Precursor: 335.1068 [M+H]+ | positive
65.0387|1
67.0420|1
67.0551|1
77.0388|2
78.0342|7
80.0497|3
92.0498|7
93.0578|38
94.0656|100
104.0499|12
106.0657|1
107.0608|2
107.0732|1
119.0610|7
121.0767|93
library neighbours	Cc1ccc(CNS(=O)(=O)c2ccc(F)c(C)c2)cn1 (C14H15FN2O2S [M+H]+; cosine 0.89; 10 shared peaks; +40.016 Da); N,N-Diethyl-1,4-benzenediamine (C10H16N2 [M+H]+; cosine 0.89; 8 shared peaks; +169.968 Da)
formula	C16H18N2O4S
fragments	121.0767 C7H9N2+, 104.0499 C7H6N+, 94.0656 C6H8N+, 93.0578 C6H7N+, 92.0498 C6H6N+
smiles	Cc1cnccc1CNS(=O)(=O)c1ccc2c(c1)OCCCO2
instrument	Bruker timsTOF Pro 2
collision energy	60 eV
ccs	181.5
